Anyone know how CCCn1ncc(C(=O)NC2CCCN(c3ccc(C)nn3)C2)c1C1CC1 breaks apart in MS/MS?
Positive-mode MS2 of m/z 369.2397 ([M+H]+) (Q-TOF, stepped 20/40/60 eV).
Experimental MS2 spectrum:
(80.050, 14)
(107.061, 32)
(122.072, 2)
(135.056, 10)
(148.088, 2)
(149.108, 49)
(176.119, 8)
(177.103, 73)
(219.125, 13)
(369.241, 100)
